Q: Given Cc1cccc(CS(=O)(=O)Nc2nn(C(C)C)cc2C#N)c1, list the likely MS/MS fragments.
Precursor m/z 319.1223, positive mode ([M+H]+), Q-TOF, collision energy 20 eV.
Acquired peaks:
105.070 = 100% C8H9+
121.051 = 16%
163.098 = 49%
213.114 = 9%
255.161 = 46%
319.122 = 2% C15H19N4O2S+
